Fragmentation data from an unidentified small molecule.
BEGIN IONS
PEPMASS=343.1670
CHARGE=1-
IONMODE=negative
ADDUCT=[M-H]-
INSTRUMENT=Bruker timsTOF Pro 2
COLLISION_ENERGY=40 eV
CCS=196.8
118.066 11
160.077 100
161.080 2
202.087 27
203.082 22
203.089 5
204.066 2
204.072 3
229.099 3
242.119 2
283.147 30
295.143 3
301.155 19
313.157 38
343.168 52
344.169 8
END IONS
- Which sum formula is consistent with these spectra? C19H24N2O4
- What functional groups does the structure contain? amide, lactam, benzene ring
- Structure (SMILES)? O=C1CCCc2cc(C(=O)NC3CCOC34CCOCC4)ccc2N1
